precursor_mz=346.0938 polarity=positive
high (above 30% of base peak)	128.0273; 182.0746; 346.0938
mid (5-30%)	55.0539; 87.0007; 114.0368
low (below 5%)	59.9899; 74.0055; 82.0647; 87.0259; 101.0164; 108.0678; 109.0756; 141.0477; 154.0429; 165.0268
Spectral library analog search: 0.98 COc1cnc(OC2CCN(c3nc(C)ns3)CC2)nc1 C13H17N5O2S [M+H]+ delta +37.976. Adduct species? [M+H]+. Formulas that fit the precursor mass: C12H25Cl2N3S2 (-0.5 ppm), C13H14F3N5OS (-1.7 ppm), C11H21Cl2N3O5 (+2.0 ppm), C17H15NO7 (+4.8 ppm); 42 CHNOPSFCl formulas within 5 ppm. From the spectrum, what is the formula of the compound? C13H14F3N5OS. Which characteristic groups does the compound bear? piperidine, pyrimidine, trifluoromethyl. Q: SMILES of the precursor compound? Cc1nsc(N2CCC(Oc3nccc(C(F)(F)F)n3)CC2)n1. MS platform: Orbitrap ID-X. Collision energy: NCE 15/20/30/60 merged.
